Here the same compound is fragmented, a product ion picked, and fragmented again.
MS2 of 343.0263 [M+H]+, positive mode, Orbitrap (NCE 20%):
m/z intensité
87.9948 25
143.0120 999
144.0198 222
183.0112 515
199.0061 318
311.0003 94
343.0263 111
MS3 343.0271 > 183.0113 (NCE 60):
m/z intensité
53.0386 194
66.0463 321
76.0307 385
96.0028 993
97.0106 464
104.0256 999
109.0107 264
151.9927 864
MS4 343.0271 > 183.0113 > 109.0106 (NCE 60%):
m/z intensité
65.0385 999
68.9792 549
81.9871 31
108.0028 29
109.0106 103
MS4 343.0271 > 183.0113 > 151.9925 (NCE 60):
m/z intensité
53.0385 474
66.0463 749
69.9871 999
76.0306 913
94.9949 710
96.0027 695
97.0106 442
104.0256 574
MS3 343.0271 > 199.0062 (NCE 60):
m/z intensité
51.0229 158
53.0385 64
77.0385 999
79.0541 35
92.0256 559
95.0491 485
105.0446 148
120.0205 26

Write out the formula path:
C12H12ClN4O4S+ -(C4H5ClN4O)-> C8H7O3S+ -(CH3O)-> C7H4O2S+
C12H12ClN4O4S+ -(C4H5ClN4)-> C8H7O4S+
- Empirical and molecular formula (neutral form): C12H11ClN4O4S
- Elucidated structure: COC(=O)c1ccccc1S(=O)(=O)NNc1ccc(Cl)nn1
